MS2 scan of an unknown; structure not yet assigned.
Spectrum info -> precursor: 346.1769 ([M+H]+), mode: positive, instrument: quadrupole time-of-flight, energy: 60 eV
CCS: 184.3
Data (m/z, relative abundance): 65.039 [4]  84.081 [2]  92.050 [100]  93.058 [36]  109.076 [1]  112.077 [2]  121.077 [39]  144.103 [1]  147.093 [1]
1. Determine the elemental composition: C18H23N3O4
2. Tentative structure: O=C(C1CC(=O)N(Cc2ccccn2)C1)N1CCC(C(=O)OC)CC1
